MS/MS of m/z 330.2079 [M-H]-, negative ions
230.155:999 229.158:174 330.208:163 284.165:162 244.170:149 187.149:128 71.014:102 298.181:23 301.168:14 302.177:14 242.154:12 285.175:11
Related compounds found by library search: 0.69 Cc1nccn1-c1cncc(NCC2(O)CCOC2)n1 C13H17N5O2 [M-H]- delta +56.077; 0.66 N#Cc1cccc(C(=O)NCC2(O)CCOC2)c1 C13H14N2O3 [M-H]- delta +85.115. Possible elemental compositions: C20H29NO3 (+1.3 ppm), C15H30ClN5O (+3.9 ppm), C14H30N5O2P (+4.4 ppm), C15H29F4NO2 (+5.2 ppm), C15H27F2N5O (-9.6 ppm); 14 CHNOPSFCl formulas within 10 ppm. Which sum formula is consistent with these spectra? C20H29NO3. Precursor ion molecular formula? C20H28NO3-. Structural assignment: CC1(C)CCC(C)(C)c2cc(C(=O)NCC3(O)CCOC3)ccc21. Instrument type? Bruker timsTOF Pro 2. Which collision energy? 40 eV. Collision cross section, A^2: 193.2.
